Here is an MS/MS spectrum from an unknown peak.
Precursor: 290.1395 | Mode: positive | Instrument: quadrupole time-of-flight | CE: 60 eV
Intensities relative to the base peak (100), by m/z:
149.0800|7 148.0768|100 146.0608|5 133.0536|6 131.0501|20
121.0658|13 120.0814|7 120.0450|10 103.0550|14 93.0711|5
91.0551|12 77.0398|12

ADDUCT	[M+H]+
NEUTRAL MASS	289.1314
PRECURSOR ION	C16H20NO4+
FRAGMENTS	148.0768 C9H10NO+, 131.0501 C9H7O+, 121.0658 C8H9O+, 103.0550 C8H7+, 91.0551 C7H7+
DIAGNOSTIC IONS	91.0551 = benzyl/tropylium, 77.0398 = phenyl
FORMULA	C16H19NO4
RDBE	8
GROUPS	carboxylic acid; amide; benzene ring
SMILES	O=C(O)C1c2ccccc2OCCN1C(=O)CC1CCC1
